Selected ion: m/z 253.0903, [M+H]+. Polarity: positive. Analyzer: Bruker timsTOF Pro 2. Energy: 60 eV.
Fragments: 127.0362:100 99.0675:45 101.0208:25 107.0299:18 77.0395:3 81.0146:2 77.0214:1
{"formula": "C11H10F2N4O", "fragments": "127.0362 C7H5F2+, 99.0675 C3H7N4+", "rdbe": "8", "smiles": "Cn1cnnc1NC(=O)Cc1ccc(F)cc1F", "name": "2-(2,4-difluorophenyl)-N-(4-methyl-4H-1,2,4-triazol-3-yl)acetamide"}
